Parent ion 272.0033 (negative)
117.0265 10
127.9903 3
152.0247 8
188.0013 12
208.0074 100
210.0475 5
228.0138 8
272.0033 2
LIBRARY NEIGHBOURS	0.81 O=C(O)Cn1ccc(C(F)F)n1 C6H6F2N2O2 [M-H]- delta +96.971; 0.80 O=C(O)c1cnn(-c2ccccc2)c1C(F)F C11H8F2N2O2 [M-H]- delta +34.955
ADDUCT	[M-H]-
FORMULA	C10H6ClF2N3O2
PRECURSOR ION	C10H5ClF2N3O2-
FRAGMENTS	208.0074 C9H4ClFN3-, 188.0013 C9H3ClN3-, 117.0265 C4H3F2N2-
SMILES	O=C(O)c1cnn(-c2ncccc2Cl)c1C(F)F
INSTRUMENT	Orbitrap ID-X
COLLISION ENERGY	NCE 20%
